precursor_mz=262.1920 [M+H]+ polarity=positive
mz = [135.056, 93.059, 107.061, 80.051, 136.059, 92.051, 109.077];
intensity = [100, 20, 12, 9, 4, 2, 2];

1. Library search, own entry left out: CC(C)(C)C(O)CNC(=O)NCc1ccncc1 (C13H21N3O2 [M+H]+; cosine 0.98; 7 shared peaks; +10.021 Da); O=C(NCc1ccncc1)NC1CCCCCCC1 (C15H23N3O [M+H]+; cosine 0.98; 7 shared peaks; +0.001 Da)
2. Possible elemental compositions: C12H24FN3O2 (-2.0 ppm), C15H23N3O (+2.3 ppm), C13H28NO2P (-4.0 ppm), C14H28ClNO (-4.7 ppm), C8H20FN9 (+8.2 ppm)
3. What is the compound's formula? C15H23N3O
4. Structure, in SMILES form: O=C(NCCCC1CCCC1)NCc1ccncc1
5. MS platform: Bruker timsTOF Pro 2
6. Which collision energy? 40 eV
7. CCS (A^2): 176.8
